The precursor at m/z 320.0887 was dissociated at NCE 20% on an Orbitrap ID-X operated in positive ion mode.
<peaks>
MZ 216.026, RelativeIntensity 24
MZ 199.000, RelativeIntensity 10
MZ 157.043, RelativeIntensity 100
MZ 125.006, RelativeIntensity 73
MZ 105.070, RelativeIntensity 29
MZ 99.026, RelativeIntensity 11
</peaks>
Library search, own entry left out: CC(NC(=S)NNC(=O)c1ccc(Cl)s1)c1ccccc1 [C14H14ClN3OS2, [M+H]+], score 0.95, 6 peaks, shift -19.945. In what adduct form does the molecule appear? [M+H]+. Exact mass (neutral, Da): 319.0813. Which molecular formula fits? C15H17N3OS2. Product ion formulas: 216.026 C7H10N3OS2+; 199.000 C7H7N2OS2+; 157.043 C6H9N2OS+; 125.006 C6H5OS+; 105.070 C8H9+; 99.026 C5H7S+. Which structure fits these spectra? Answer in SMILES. Cc1cc(C(=O)NNC(=S)NC(C)c2ccccc2)cs1. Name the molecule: 2-[(5-methyl-3-thienyl)carbonyl]-N-(1-phenylethyl)hydrazinecarbothioamide.
